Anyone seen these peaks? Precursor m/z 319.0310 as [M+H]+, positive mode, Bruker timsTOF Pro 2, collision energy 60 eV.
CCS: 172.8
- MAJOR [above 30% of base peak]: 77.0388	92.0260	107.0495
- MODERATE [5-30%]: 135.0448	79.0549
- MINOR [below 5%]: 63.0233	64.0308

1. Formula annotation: C15H11ClN2O2S
2. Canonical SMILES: COc1cccc(C(=O)Nc2nc3ccc(Cl)cc3s2)c1
